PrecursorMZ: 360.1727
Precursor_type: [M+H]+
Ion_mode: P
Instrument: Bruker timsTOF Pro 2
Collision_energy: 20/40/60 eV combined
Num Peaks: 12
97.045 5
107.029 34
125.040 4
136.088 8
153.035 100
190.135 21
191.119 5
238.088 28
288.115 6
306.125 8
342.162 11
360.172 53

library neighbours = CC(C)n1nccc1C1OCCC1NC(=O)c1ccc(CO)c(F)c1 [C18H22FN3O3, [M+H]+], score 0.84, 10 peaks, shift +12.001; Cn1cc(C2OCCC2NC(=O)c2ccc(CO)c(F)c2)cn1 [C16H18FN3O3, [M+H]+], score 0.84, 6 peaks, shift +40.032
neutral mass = 359.1645
candidate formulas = C19H22FN3O3 (+2.5 ppm), C14H28F2NO5P (-5.3 ppm), C12H27FN3O6P (+9.1 ppm); 65 CHNOPSFCl formulas within 10 ppm
formula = C19H22FN3O3
neutral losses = H2O (water) to 342.162
smiles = N(C(=O)c1ccc(CO)c(F)c1)C1CCOC1c1cnn(CC2CC2)c1
name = N-[(2R,3S)-2-[1-(cyclopropylmethyl)-1H-pyrazol-4-yl]oxolan-3-yl]-3-fluoro-4-(hydroxymethyl)benzamide
